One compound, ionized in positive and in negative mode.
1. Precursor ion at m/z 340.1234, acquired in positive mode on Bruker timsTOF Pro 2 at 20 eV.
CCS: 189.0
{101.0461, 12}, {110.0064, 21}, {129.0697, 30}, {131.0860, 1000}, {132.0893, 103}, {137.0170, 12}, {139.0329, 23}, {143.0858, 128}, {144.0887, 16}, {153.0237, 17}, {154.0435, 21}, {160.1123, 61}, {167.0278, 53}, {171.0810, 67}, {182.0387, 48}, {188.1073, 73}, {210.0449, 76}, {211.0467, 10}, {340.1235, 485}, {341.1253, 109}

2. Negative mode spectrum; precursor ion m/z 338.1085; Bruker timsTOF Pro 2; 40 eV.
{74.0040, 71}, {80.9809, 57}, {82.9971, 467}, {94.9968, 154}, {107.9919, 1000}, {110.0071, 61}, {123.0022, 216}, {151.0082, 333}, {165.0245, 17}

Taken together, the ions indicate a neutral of 339.1161 from 340.1234 as [M+H]+; 339.1158 from 338.1085 as [M-H]-.
Q: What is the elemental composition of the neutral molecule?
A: C17H17N5OS
Q: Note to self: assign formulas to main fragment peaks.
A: from the [M+H]+ precursor, 210.0449 C7H8N5OS+; 188.1073 C12H14NO+; 171.0810 C12H11O+; 160.1123 C11H14N+; 131.0860 C10H11+
Q: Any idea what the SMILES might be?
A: O=C(Cn1nnc(-c2cccs2)n1)NC1CCCc2ccccc21
